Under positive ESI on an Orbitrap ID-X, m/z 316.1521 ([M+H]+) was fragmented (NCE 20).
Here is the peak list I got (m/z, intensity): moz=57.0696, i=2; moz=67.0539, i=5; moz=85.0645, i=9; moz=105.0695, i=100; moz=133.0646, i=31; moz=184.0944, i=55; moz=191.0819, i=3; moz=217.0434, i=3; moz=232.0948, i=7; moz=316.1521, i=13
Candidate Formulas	C16H20F3NO2 (+0.7 ppm), C13H27ClFNO2S (+4.2 ppm), C13H22ClN5O2 (-4.4 ppm); 18 CHNOPSFCl formulas within 5 ppm
Formula	C16H20F3NO2
Precursor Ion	C16H21F3NO2+
Fragments	232.0948 C11H13F3NO+, 184.0944 C7H13F3NO+, 133.0646 C9H9O+, 105.0695 C8H9+, 85.0645 C5H9O+, 67.0539 C5H7+
Diagnostic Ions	57.0696 = butyl cation
Smiles	O=C(CCc1ccccc1)N(CC(F)(F)F)C1CCOCC1
